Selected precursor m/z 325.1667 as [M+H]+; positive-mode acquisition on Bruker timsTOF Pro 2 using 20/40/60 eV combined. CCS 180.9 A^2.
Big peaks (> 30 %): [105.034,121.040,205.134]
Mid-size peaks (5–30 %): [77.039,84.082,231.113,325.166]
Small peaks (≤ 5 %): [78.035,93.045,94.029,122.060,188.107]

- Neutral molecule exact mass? 324.1586
- What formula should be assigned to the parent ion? C18H21N4O2+
- Hallmark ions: 105.034 = benzoyl; 84.082 = tetrahydropyridinium (piperidine type); 77.039 = phenyl
- Which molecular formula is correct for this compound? C18H20N4O2
- What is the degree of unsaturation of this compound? 11
- Functional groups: amide; urea; benzene ring; pyridine; piperidine
- Inferred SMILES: c1cccc(C(=O)NC2CCN(C(=O)Nc3cccnc3)CC2)c1
